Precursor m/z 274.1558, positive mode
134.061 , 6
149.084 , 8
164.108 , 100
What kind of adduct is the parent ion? [M+H]+. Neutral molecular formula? C15H19N3O2. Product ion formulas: 164.108 C10H14NO+; 149.084 C9H11NO+; 134.061 C8H8NO+. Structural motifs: aniline nitrogen; benzene ring. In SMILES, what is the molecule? CCOc1ccccc1N(C)Cc1noc(C2CC2)n1. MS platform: Bruker timsTOF Pro 2. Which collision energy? 20 eV. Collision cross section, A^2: 163.9.
